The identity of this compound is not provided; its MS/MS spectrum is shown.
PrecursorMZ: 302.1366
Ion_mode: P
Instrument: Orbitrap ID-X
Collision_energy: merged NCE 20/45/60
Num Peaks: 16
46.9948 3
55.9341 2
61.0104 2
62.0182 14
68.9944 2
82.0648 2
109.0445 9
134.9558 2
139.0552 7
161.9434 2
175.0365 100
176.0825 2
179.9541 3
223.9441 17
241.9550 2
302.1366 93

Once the [M+H]+ adduct is accounted for, M = 302.1366 - 1.0073 = 301.1293 Da.
Taking C15H18F3NO2 from the 18 candidates at 5 ppm (+1.2 ppm error, RDBE 6).
Fragment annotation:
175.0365 C8H6F3O+, loss of C7H13NO
139.0552 C8H8FO+, loss of C7H11F2NO
Fragments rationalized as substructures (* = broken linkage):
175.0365 *Cc1ccc(OC(F)(F)F)cc1
Solution: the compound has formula C15H18F3NO2 and SMILES c1cc(CN2C3CCC2CC(O)C3)ccc1OC(F)(F)F.
Note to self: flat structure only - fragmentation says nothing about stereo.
